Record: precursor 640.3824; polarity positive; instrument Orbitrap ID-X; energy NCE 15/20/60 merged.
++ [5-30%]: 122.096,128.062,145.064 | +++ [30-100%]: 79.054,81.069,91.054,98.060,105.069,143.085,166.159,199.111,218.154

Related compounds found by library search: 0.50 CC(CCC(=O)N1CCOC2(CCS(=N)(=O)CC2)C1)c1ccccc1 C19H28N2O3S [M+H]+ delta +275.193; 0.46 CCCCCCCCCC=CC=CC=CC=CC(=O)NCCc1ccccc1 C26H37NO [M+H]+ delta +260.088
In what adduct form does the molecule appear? [M+H]+
Predicted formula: C37H53NO8
Annotate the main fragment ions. 218.154 C14H20NO+, 166.159 C11H20N+, 143.085 C11H11+, 105.069 C8H9+, 98.060 C5H8NO+, 91.054 C7H7+, 81.069 C6H9+, 79.054 C6H7+
Assigned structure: CON=C1CC2(CC3CC(CC=C(C)CC(C)C=CC=C4COC5C(O)C(C)=CC(C(=O)O3)C45O)O2)OC(C(C)=CC(C)C)C1C
Can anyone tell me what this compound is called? Moxidectin
